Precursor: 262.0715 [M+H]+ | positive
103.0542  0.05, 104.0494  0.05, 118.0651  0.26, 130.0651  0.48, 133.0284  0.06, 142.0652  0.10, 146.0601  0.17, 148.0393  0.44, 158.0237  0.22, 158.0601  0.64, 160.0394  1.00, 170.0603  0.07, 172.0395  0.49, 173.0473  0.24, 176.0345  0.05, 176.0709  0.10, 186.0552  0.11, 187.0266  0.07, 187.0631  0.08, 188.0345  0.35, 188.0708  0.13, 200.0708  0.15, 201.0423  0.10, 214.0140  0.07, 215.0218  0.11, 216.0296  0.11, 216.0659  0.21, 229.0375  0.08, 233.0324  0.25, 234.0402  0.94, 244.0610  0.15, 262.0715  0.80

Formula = C13H11NO5
Fragments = 234.0402 C11H8NO5+; 233.0324 C11H7NO5+; 188.0345 C10H6NO3+; 173.0473 C10H7NO2+; 172.0395 C10H6NO2+; 160.0394 C9H6NO2+; 158.0601 C10H8NO+; 158.0237 C9H4NO2+
Class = Quinolines and derivatives / Quinoline carboxylic acids
Groups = carboxylic acid; benzene ring; pyridine
Smiles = CCn1cc(C(=O)O)c(=O)c2cc3c(cc21)OCO3
Name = oxolinic acid
Instrument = Orbitrap ID-X
Collision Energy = NCE 60%
